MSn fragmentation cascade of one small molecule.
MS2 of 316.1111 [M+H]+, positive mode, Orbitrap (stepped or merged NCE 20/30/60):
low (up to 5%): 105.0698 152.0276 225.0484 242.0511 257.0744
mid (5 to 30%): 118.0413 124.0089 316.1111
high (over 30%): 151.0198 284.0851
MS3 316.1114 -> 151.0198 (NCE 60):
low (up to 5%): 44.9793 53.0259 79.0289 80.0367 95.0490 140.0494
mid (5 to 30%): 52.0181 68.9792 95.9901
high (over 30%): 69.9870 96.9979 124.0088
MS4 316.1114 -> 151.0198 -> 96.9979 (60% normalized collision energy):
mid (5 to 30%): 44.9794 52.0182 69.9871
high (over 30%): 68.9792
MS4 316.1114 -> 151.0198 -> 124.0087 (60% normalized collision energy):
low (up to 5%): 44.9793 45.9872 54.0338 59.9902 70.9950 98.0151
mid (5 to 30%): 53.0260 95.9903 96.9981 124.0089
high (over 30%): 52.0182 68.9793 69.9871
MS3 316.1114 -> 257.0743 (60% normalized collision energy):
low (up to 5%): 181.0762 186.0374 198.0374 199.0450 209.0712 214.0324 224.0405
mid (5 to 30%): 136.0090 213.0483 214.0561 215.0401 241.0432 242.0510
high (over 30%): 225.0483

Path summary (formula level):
C16H18N3O2S+ -(C10H13O2)-> C6H5N3S+ -(C2H2N2)-> C4H3NS+
C16H18N3O2S+ -(C10H13O2)-> C6H5N3S+ -(CHN)-> C5H4N2S+
C16H18N3O2S+ -(C2H5NO)-> C14H13N2OS+
formula: C16H17N3O2S
smiles: COc1ccccc1C(CNc1ncnc2ccsc12)OC
